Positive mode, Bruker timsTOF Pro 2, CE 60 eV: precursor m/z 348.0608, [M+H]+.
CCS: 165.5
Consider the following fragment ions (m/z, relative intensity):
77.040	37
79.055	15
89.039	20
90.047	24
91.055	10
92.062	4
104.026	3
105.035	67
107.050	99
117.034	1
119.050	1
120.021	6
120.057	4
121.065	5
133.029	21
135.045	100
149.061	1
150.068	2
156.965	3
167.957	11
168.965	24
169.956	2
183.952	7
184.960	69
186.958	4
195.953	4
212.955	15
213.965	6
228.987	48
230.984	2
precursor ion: C14H20BrFNO3+
fragments: 168.965 C7H6Br+; 167.957 C7H5Br+; 135.045 C8H7O2+; 90.047 C7H6+; 89.039 C4H6FO+
diagnostic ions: 121.065 = methoxybenzyl, 91.055 = benzyl/tropylium
formula: C14H19BrFNO3
groups: alcohol, methoxy, tertiary amine, benzene ring, pyrrolidine, aryl bromide
smiles: COc1ccc(CN2CC(F)CC2CO)c(Br)c1OC
name: [(2S,4S)-1-[(2-bromo-3,4-dimethoxyphenyl)methyl]-4-fluoropyrrolidin-2-yl]methanol
